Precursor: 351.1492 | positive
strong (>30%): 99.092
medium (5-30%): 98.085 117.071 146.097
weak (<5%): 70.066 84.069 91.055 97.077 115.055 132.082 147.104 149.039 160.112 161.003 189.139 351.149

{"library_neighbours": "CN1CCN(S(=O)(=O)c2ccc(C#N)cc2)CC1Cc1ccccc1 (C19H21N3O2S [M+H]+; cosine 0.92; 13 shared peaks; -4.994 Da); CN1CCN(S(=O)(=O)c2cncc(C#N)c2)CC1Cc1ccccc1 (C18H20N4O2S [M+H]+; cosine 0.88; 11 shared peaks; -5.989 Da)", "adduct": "[M+H]+", "formula": "C16H22N4O3S", "groups": "tertiary amine; sulfonamide; benzene ring; piperazine", "smiles": "Cc1onc(N)c1S(=O)(=O)N1CCN(C)C(Cc2ccccc2)C1", "instrument": "Bruker timsTOF Pro 2", "collision_energy": "40 eV", "ccs": "180.1"}
